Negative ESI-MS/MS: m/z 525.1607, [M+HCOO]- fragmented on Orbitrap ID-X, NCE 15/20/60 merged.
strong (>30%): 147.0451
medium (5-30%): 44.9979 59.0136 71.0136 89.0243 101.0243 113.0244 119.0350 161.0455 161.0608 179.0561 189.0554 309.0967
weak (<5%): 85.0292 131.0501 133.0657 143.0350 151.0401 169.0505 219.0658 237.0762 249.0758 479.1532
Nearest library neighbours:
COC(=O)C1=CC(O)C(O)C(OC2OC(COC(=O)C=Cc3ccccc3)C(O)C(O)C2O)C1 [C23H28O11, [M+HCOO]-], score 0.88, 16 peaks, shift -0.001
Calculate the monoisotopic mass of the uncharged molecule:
480.1632
Based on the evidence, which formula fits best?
C23H28O11
Peak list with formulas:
189.0554 C11H9O3-, 147.0451 C9H7O2-, 113.0244 C5H5O3-
Chemotaxonomic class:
Fatty Acyls / Fatty acyl glycosides
Predicted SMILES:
c1ccccc1C=CC(=O)OC1C(OC2CC(C(=O)OC)=CC(O)C2O)OC(CO)C(O)C1O
